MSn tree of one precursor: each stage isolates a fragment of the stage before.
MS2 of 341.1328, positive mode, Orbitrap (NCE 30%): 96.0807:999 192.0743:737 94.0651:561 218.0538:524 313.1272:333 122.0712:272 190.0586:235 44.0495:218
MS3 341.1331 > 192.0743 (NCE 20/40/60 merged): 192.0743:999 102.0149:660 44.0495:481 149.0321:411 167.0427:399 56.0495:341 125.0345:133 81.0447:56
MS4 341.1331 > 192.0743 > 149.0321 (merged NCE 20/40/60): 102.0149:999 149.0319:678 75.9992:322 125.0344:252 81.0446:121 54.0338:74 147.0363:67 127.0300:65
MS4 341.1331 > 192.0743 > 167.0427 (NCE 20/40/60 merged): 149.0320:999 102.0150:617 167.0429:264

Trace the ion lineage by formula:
C14H16F3N6O+ -(C7H7N3O)-> C7H9F3N3+ -(C2H5N)-> C5H4F3N2+
{"adduct": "[M+H]+", "formula": "C14H15F3N6O", "smiles": "O=C(C1CCc2n[nH]nc2C1)N1CCn2c(cnc2C(F)(F)F)C1"}
